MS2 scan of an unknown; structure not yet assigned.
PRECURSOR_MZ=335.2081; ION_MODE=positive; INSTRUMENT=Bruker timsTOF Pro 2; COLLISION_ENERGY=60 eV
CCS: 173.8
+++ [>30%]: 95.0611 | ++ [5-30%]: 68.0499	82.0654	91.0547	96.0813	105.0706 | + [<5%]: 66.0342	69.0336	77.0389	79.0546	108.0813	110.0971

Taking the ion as [M+H]+, the neutral mass is 335.2081 - 1.0073 = 334.2008 Da.
20 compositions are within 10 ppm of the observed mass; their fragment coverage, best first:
C17H26N4O3 +1.0 ppm, 100%
C10H26N10OS -1.1 ppm, 100%
C11H27N8O2P +4.1 ppm, 100%
C10H23FN10O2 +5.6 ppm, 100%
C13H22N10O +9.0 ppm, 100%
Both C17H26N4O3 and C13H22N10O annotate the same product ions, yet the formula is C17H26N4O3 (+1.0 ppm, RDBE 7).
Candidate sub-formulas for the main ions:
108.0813 C7H10N+, loss of C10H17N3O3
105.0706 C8H9+, loss of C9H18N4O3
96.0813 C6H10N+, loss of C11H17N3O3
95.0611 C5H7N2+, loss of C12H20N2O3
91.0547 C7H7+, loss of C10H20N4O3
82.0654 C5H8N+, loss of C12H19N3O3
77.0389 C6H5+, loss of C11H22N4O3
68.0499 C4H6N+, loss of C13H21N3O3
66.0342 C4H4N+, loss of C13H23N3O3
Substructures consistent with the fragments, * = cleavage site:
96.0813 *CC1CCN(*)CC1
95.0611 *Cn1nccc1C
82.0654 *C1CCN(*)CC1
The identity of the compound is Cc1ccnn1CC(=O)N1CCC(CC2OCCC2C(N)=O)CC1, formula C17H26N4O3.
